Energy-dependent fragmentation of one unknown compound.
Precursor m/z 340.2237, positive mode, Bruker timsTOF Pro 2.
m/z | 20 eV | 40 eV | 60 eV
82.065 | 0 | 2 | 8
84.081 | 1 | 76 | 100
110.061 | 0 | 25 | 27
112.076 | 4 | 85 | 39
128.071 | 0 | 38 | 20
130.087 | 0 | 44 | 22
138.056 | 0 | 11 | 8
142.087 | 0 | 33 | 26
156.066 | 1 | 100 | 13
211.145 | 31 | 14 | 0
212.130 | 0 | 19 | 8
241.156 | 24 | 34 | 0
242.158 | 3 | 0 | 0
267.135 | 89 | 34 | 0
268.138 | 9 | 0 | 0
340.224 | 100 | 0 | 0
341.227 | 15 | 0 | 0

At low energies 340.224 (C17H30N3O4+) dominates the spectrum; 84.081 (C5H10N+) does so at high energies.
- Adduct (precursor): [M+H]+
- Determine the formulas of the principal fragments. 267.135 C13H19N2O4+, 241.156 C12H21N2O3+, 212.130 C11H18NO3+, 211.145 C11H19N2O2+, 156.066 C7H10NO3+, 142.087 C7H12NO2+, 138.056 C7H8NO2+, 130.087 C6H12NO2+
- Top-ranked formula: C17H29N3O4
- SMILES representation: CC(C)CNC(=O)N1CCCC(C(=O)N2CCC(C(=O)O)CC2)C1
